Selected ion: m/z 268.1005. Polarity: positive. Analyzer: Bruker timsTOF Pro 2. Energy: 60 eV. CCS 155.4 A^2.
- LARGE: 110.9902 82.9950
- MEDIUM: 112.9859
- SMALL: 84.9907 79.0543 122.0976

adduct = [M+H]+
formula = C13H17NO3S
fragments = 110.9902 C5H3OS+; 82.9950 C4H3S+
rdbe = 6
smiles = C1CCCC(CCC(=O)O)N1C(=O)c1ccsc1
